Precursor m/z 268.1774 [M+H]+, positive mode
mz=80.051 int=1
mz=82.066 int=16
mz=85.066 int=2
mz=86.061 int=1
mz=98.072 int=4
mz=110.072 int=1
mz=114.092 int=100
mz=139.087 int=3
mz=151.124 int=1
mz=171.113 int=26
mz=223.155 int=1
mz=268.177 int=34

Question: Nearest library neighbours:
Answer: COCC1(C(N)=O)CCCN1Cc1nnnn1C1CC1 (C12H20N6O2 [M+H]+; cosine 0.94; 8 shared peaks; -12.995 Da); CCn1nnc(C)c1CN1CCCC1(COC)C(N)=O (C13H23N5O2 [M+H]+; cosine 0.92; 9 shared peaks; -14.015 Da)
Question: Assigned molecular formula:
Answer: C12H21N5O2
Question: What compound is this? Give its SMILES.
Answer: CCn1nncc1CN1CCCC1(COC)C(N)=O
Question: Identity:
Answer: 1-[(1-ethyl-1H-1,2,3-triazol-5-yl)methyl]-2-(methoxymethyl)pyrrolidine-2-carboxamide
Question: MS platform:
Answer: Bruker timsTOF Pro 2
Question: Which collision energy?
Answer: 20/40/60 eV combined
Question: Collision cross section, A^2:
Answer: 158.6
